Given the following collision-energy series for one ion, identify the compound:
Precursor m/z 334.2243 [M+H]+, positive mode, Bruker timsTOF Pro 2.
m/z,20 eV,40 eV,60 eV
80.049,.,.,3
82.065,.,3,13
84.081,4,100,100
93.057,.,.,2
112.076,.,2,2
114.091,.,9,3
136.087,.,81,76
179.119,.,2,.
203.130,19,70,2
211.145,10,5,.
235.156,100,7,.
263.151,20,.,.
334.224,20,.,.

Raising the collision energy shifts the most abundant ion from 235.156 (C12H19N4O+) to 84.081 (C5H10N+).
{"formula": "C17H27N5O2", "smiles": "C1C(OC)CC(C(=O)N2CCCC2)N1Cc1nnc2n1CCCC2"}
